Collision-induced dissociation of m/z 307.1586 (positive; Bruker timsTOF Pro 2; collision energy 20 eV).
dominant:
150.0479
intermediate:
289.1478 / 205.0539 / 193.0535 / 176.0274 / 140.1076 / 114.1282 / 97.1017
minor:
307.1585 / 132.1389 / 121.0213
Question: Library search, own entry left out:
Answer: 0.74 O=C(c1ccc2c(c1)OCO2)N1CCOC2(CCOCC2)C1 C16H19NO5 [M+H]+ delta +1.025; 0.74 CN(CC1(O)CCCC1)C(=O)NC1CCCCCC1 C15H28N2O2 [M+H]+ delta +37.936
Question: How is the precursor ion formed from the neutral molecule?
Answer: [M+H]+
Question: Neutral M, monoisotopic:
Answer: 306.1503
Question: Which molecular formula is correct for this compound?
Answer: C12H20F2N4O3
Question: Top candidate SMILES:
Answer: CCC(CC)C(O)CNC(=O)NCc1nc(C(F)F)no1
